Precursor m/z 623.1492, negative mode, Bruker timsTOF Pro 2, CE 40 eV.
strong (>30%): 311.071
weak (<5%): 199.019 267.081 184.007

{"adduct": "[2M-H]-", "neutral_mass": "312.0780", "formula": "C13H16N2O5S", "fragments": "311.071 C13H15N2O5S-; 267.081 C12H15N2O3S-", "smiles": "NC(=O)c1ccc(S(=O)(=O)N2CCC(CC(=O)O)C2)cc1", "name": "2-[1-(4-carbamoylbenzenesulfonyl)pyrrolidin-3-yl]acetic acid"}
